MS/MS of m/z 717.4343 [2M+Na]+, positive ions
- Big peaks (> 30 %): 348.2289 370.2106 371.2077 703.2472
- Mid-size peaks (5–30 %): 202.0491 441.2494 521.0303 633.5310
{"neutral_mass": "347.2209", "formula": "C19H29N3O3", "smiles": "CC(C)(C)C(NC(N)=O)C(=O)N1CCC(COc2ccccc2)CC1", "instrument": "Bruker timsTOF Pro 2", "collision_energy": "20 eV", "ccs": "246.7"}
